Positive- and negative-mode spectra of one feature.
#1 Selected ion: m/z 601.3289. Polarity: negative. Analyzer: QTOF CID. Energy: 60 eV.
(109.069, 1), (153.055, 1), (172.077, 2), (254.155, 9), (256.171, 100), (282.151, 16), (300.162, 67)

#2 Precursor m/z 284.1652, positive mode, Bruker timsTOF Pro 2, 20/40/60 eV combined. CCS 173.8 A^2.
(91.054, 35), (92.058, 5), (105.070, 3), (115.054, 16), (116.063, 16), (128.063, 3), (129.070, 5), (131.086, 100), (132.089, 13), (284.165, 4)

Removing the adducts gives 301.1681 from 601.3289 as [2M-H]-; 301.1685 from 284.1652 as [M+H-H2O]+.
What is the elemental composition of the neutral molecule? C18H23NO3
Annotated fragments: from the [2M-H]- precursor, 300.162 C18H22NO3-; 282.151 C18H20NO2-; 256.171 C17H22NO-; 254.155 C17H20NO-
Annotated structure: N(Cc1ccc(C2CC2)cc1)C(=O)C1CCCC(C(=O)O)C1
